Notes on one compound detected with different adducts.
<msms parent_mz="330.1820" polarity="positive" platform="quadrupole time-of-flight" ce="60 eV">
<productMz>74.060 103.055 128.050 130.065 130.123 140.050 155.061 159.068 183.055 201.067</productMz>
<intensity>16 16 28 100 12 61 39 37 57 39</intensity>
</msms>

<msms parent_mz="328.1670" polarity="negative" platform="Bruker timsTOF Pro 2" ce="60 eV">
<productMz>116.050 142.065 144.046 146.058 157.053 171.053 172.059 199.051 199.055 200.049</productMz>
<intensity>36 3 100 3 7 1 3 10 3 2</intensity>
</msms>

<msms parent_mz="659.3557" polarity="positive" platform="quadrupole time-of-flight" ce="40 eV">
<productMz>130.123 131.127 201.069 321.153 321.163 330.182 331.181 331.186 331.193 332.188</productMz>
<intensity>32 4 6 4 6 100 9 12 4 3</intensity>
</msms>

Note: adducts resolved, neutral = 329.1747 from 330.1820 as [M+H]+; 329.1743 from 328.1670 as [M-H]-; 329.1742 from 659.3557 as [2M+H]+.
formula: C18H23N3O3
fragments: from the [M-H]- precursor, 199.051 C11H7N2O2-; 157.053 C10H7NO-; 144.046 C9H6NO-; 116.050 C8H6N-
smiles: c1c(CNC(=O)N2CCOC(CCC)C2)c2ccccc2[nH]c1=O
name: N-[(2-oxo-1,2-dihydroquinolin-4-yl)methyl]-2-propylmorpholine-4-carboxamide
